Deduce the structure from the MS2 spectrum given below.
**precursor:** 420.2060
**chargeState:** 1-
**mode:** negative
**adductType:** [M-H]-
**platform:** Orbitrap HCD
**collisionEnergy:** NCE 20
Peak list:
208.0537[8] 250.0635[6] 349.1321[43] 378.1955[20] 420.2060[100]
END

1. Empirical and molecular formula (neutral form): C20H31N5O3S
2. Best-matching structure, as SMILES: CCCCNC(=O)C1CCN(c2nc(NC(C)=O)c(C(=O)N3CCCC3)s2)CC1
3. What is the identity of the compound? N-BUTYL-1-[4-ACETAMIDO-5-(PYRROLIDINE-1-CARBONYL)-1,3-THIAZOL-2-YL]PIPERIDINE-4-CARBOXAMIDE
